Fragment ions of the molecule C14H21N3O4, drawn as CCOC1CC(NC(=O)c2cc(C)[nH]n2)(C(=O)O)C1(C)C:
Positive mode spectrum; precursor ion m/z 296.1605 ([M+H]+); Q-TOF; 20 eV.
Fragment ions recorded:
  mz: 250.156; intensity: 100
  mz: 204.114; intensity: 41
  mz: 232.109; intensity: 23
  mz: 109.040; intensity: 20
  mz: 125.097; intensity: 7
  mz: 178.062; intensity: 4
  mz: 296.161; intensity: 4
  mz: 96.082; intensity: 4
  mz: 278.151; intensity: 4
  mz: 142.124; intensity: 2
